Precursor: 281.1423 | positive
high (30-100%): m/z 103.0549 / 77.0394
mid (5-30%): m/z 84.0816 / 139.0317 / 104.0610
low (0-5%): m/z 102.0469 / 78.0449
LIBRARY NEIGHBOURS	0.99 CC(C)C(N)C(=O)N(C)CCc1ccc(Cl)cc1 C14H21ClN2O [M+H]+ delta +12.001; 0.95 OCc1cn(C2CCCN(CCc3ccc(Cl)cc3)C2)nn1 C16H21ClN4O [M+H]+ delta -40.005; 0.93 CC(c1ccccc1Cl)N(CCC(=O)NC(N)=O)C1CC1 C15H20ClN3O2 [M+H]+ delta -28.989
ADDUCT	[M+H]+
CANDIDATE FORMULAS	C15H21ClN2O (+2.8 ppm), C14H26Cl2O (-3.7 ppm), C16H16N4O (+9.3 ppm); 20 CHNOPSFCl formulas within 10 ppm
FORMULA	C15H21ClN2O
FRAGMENTS	139.0317 C8H8Cl+, 103.0549 C8H7+, 102.0469 C8H6+, 84.0816 C5H10N+, 77.0394 C6H5+
DIAGNOSTIC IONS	84.0816 = tetrahydropyridinium (piperidine type); 77.0394 = phenyl
SMILES	CC(c1ccccc1Cl)N(C)C(=O)C1CCCNC1
NAME	N-[1-(2-chlorophenyl)ethyl]-N-methylpiperidine-3-carboxamide
INSTRUMENT	Bruker timsTOF Pro 2
COLLISION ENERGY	60 eV
CCS	163.4
